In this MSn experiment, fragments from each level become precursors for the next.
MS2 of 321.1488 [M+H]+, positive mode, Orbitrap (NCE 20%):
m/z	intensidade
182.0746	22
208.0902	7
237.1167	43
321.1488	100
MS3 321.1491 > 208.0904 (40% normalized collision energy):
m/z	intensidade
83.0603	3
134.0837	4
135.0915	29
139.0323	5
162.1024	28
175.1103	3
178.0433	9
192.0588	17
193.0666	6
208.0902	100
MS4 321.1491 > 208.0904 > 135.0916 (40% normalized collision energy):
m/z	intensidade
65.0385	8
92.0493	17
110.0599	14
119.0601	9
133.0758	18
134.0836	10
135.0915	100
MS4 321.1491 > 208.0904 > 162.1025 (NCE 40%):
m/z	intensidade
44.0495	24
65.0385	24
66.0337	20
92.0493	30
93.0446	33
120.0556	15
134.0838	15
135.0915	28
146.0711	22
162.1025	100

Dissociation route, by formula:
C14H21N6OS+ -(C4H7N3O)-> C10H14N3S+ -(CH2S)-> C9H12N3+
1. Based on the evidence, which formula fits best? C14H20N6OS
2. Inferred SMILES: CSc1ncc(C)c(N2CCN(Cc3noc(C)n3)CC2)n1
